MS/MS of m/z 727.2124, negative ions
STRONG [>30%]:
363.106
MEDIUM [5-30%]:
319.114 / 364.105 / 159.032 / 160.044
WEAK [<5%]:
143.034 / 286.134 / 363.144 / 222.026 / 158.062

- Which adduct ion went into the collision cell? [2M-H]-
- Neutral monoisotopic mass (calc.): 364.1093
- Formula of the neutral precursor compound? C17H20N2O5S
- Fragmentation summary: 160.044 C6H10NO2S-, 158.062 C10H8NO-
- Total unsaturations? 9
- Library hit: 2-{1-[(5-methoxyquinolin-8-yl)sulfonyl]piperidin-3-yl}acetic acid
- What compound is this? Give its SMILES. C1CCN(S(=O)(=O)c2ccc(OC)c3cccnc23)CC1CC(=O)O
- MS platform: Bruker timsTOF Pro 2
- CE: 60 eV
- CCS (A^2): 247.8
